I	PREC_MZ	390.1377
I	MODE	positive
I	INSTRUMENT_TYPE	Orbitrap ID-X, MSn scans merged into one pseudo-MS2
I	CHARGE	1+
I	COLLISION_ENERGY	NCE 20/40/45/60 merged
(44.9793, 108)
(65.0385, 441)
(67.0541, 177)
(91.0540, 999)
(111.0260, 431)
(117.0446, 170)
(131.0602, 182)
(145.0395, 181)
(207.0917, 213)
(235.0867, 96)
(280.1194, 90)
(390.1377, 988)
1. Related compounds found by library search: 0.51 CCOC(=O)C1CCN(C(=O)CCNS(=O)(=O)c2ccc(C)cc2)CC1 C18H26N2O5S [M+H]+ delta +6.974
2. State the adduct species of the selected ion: [M+H]+
3. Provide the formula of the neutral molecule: C21H19N5OS
4. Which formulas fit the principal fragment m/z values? 280.1194 C15H14N5O+, 111.0260 C6H7S+, 91.0540 C7H7+
5. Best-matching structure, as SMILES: O=C(NCCc1cccs1)c1nnn(Cc2ccccc2)c1-c1ccncc1
